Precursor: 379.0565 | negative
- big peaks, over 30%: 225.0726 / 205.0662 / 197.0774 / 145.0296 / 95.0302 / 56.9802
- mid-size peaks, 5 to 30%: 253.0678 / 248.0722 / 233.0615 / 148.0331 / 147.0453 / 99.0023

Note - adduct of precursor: [M-H]-. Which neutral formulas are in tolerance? C12H22Cl2O9 (-0.8 ppm), C20H13FN2O3S (+1.8 ppm), C10H11F3N8O3S (+2.9 ppm); 97 CHNOPSFCl formulas within 5 ppm. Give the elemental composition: C20H13FN2O3S. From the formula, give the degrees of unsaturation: 15. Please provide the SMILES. O=C1C(=O)N(c2nccs2)C(c2ccccc2F)C1=C(O)c1ccccc1. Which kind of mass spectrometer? Orbitrap ID-X. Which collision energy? 45% (normalized).
